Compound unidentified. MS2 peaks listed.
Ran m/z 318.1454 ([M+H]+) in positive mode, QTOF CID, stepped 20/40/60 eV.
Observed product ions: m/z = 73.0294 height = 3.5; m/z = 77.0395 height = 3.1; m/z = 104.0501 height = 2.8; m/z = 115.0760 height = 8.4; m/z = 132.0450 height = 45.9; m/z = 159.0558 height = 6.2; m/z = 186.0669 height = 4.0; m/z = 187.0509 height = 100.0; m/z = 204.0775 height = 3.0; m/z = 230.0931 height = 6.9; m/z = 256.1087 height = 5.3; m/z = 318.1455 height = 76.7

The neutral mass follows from [M+H]+ as 318.1454 - 1.0073 = 317.1381 Da.
Considering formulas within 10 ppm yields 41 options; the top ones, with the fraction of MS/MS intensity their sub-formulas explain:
C9H19N9O2S -0.4 ppm, 95%
C16H19N3O4 +1.8 ppm, 100%
C14H16FN7O -6.0 ppm, 94%
C9H16FN9O3 +6.7 ppm, 97%
Highest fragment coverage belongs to C16H19N3O4, which deviates by +1.8 ppm and has RDBE 9.
Fragments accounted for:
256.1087 C14H14N3O2+, loss of C2H6O2
230.0931 C12H12N3O2+, loss of C4H8O2
187.0509 C10H7N2O2+, loss of C6H13NO2
159.0558 C9H7N2O+, loss of C7H13NO3
115.0760 C6H11O2+, loss of C10H9N3O2
Substructures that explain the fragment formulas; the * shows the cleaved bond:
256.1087 *CC(*)C(C)NC(=O)c1cc(-c2ccc(O)cc2)n[nH]1
230.0931 *C(C)NC(=O)c1cc(-c2ccc(O)cc2)n[nH]1
187.0509 *C(=O)c1cc(-c2ccc(O)cc2)n[nH]1
159.0558 *c1cc(-c2ccc(O)cc2)n[nH]1
So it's CC(NC(=O)c1cc(-c2ccc(O)cc2)n[nH]1)C1COCCO1, which fits C16H19N3O4.
